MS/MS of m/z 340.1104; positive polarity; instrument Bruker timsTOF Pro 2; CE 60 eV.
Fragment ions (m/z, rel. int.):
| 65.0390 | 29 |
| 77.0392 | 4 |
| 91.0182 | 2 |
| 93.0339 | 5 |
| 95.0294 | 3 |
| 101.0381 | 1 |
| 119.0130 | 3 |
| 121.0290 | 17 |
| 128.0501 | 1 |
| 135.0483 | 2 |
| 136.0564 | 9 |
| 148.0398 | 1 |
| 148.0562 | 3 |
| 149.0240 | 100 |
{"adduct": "[M+H]+", "formula": "C18H14FN3O3", "smiles": "Cc1c(NC(=O)c2cccc3c2OCO3)cnn1-c1ccccc1F"}
